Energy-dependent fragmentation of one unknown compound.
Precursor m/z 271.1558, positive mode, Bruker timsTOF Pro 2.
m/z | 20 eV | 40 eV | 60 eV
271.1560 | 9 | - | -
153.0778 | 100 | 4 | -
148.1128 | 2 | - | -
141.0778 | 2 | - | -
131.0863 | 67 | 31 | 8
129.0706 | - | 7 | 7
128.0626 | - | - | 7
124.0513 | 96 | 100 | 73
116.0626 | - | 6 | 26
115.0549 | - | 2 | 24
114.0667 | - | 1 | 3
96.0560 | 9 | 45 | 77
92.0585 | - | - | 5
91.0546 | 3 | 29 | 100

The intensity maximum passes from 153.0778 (C6H9N4O+) at low energy to 91.0546 (C7H7+) at high energy.
{"adduct": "[M+H]+", "fragments": "153.0778 C6H9N4O+; 131.0863 C10H11+; 124.0513 C5H6N3O+; 116.0626 C9H8+; 115.0549 C9H7+; 96.0560 C4H6N3+; 91.0546 C7H7+", "formula": "C15H18N4O", "name": "2-(3-methyl-1H-1,2,4-triazol-5-yl)-1-(3-methyl-2-phenylazetidin-1-yl)ethan-1-one", "smiles": "Cc1n[nH]c(CC(=O)N2CC(C)C2c2ccccc2)n1"}
